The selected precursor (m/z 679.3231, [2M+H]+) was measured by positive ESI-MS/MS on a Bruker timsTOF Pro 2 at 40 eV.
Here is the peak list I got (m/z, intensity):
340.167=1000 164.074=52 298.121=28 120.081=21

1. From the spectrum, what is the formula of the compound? C19H21N3O3
2. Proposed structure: CC(C)c1cc(C(=O)N2CCN(c3ccccc3)C(=O)C2)cc(O)n1
